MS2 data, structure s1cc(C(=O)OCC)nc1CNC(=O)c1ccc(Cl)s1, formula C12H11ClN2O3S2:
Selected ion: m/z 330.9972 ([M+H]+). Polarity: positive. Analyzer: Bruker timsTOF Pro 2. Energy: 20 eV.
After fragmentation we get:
intense: [144.9513 170.0276 284.9559 330.9971]
moderate: [302.9681]
faint: [141.0131 141.9962 166.9913 213.0335]
CCS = 173.2
